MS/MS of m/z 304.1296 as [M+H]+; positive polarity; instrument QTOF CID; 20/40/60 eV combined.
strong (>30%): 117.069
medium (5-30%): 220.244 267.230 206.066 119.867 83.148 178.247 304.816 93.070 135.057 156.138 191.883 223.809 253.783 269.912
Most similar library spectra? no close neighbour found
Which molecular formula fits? C15H17N3O4
Precursor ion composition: C15H18N3O4+
Major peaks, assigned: 135.057 C7H7N2O+
functional_groups: carboxylic acid; amide; benzene ring; pyrrolidine; imidazole
Annotation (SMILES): Cn1c(=O)[nH]c2ccc(C(=O)N3CCCC3CC(=O)O)cc21
Proposed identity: 2-[1-(3-methyl-2-oxo-2,3-dihydro-1H-1,3-benzodiazole-5-carbonyl)pyrrolidin-2-yl]acetic acid
